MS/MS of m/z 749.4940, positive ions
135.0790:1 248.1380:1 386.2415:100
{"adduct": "[2M+Na]+", "formula": "C20H33N3O3", "name": "2-(3-methylcyclohexyl)-N-[(oxan-4-yl)[3-(propan-2-yl)-1,2,4-oxadiazol-5-yl]methyl]acetamide", "smiles": "CC1CCCC(CC(=O)NC(c2nc(C(C)C)no2)C2CCOCC2)C1", "instrument": "Bruker timsTOF Pro 2", "collision_energy": "60 eV", "ccs": "282.4"}
